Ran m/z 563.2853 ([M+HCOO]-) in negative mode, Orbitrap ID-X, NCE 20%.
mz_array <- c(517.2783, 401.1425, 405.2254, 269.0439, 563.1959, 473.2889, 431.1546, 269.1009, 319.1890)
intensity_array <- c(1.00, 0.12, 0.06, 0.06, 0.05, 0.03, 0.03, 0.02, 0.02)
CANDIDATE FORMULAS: C17H43ClN10O4S (-1.4 ppm), C29H42O8 (-1.7 ppm), C22H47O11P (+2.9 ppm); 98 CHNOPSFCl formulas within 5 ppm
FORMULA: C29H42O8
PRECURSOR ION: C30H43O10-
FRAGMENTS: 517.2783 C29H41O8-, 473.2889 C28H41O6-, 405.2254 C23H33O6-
NEUTRAL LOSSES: CH2O2 (formic acid from the adduct) to 517.2783
CLASS: Prenol lipids / Triterpenoids
SMILES: CC1OC(=O)C(C)C1CC(=O)C(C)(O)C1CCC2(O)C3=CC(=O)C4CC(O)C(O)CC4(C)C3CCC12C
REPORTED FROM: Ajuga iva, Ajuga decumbens
